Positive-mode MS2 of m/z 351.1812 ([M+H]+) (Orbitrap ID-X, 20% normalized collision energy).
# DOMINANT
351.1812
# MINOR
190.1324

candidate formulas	C12H26N6O4S (+0.9 ppm), C20H22N4O2 (-1.0 ppm), C13H27F4N2O2P (-2.0 ppm), C13H22N10S (-3.0 ppm); 23 CHNOPSFCl formulas within 5 ppm
formula	C20H22N4O2
smiles	Cc1cc(N2CCC(NC(=O)c3cc4ccccc4o3)CC2)nc(C)n1
name	N-[1-(2,6-dimethylpyrimidin-4-yl)piperidin-4-yl]-1-benzofuran-2-carboxamide
